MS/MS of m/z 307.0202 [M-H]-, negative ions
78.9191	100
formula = C12H13BrN4O
fragments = 78.9191 Br-
rdbe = 8
groups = amide, benzene ring, aryl bromide
smiles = Cc1cc(NC(=O)Cn2ccnn2)cc(C)c1Br
instrument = Bruker timsTOF Pro 2
collision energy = 60 eV
ccs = 164.4
